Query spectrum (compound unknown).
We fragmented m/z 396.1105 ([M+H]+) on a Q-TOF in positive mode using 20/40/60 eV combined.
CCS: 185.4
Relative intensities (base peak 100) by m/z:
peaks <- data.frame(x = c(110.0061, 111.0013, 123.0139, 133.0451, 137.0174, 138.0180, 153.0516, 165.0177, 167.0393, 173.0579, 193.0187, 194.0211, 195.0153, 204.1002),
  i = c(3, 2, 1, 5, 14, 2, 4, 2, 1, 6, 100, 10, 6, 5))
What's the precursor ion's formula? C17H17F3N5OS+. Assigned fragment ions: 204.1002 C10H13F3N+; 193.0187 C7H5N4OS+; 173.0579 C9H8F3+; 133.0451 C9H6F+. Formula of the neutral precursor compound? C17H16F3N5OS. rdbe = 11. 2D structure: CC(c1cccc(C(F)(F)F)c1)N(C)C(=O)Nc1c[nH]nc1-c1nccs1.
